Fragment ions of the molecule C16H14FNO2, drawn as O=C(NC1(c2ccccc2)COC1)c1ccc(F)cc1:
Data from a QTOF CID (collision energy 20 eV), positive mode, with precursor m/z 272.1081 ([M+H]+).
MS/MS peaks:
strong (>30%): 123.025 [C7H4FO+] 272.109 [C16H15FNO2+]
medium (5-30%): 133.066 254.098 [C16H13FNO+]
weak (<5%): 95.030 [C6H4F+] 105.071 122.041 [C7H5FN+] 140.052 [C7H7FNO+]
CCS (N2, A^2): 159.9
